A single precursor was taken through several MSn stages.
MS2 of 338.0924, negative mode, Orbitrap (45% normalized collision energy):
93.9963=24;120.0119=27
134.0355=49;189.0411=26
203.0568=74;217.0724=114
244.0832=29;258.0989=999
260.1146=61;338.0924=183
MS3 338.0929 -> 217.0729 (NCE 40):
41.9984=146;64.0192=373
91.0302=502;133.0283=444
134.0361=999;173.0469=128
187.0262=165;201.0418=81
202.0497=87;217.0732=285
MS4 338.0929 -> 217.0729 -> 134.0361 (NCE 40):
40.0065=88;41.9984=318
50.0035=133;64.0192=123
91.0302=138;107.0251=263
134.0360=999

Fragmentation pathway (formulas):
C13H16N5O4S- -(C3H7NO2S)-> C10H9N4O2- -(C4H5NO)-> C6H4N3O-
ADDUCT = [M-H]-
FORMULA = C13H17N5O4S
SMILES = CC1CN(C(=O)c2cnc3[nH]c(=O)[nH]c3c2)CCN1S(C)(=O)=O
